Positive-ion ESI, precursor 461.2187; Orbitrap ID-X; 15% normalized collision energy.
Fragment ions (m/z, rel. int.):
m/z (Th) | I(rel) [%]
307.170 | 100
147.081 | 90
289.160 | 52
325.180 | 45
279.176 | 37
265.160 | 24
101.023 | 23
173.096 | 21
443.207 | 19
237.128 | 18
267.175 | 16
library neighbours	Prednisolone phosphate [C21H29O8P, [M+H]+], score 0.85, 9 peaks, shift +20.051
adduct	[M+H]+
formula	C25H32O8
precursor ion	C25H33O8+
rdbe	10
smiles	CC12C=CC(=O)C=C1CCC1C2C(O)CC2(C)C1CCC2(O)C(=O)COC(=O)CCC(=O)O
name	Prednisolone hemisuccinate
